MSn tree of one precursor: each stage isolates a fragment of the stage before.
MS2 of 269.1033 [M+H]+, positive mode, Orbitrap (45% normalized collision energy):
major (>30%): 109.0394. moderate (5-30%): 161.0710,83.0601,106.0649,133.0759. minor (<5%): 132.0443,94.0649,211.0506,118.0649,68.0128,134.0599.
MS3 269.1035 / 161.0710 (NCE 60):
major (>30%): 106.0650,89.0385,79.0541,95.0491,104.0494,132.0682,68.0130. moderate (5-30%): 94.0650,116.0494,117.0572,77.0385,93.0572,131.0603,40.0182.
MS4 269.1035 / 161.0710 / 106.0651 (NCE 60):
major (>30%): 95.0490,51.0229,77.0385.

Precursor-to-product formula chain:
C14H13N4O2+, minus C5H4N2O gives C9H9N2O+, minus C2HNO gives C7H8N+
What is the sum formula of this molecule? C14H12N4O2
Give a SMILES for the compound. Cc1[nH]ncc1C(=O)Nc1cccc(-c2cnco2)c1
